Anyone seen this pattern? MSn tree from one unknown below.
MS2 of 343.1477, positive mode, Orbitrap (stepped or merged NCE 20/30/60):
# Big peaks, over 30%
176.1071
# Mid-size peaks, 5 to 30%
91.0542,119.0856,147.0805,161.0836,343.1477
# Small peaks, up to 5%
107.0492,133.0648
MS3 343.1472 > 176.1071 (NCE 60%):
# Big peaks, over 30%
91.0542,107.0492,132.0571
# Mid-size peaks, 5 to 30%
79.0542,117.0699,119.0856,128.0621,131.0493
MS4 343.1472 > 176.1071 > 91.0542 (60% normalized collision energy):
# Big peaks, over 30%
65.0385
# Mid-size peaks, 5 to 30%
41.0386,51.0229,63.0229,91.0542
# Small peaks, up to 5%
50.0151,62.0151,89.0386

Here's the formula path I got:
C19H23N2O2S+ -(C8H9NOS)-> C11H14NO+ -(C4H7NO)-> C7H7+
Precursor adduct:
[M+H]+
Which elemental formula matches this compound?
C19H22N2O2S
Give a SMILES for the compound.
CSc1cccc(NC(=O)CN2CCc3ccc(O)cc3CC2)c1
